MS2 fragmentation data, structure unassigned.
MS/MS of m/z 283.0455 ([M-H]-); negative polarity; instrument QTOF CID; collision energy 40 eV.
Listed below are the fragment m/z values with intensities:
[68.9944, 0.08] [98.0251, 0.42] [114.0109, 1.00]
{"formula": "C10H12ClF3N2O2", "smiles": "Cn1cc(Cl)cc1C(=O)NCC(C)(O)C(F)(F)F"}
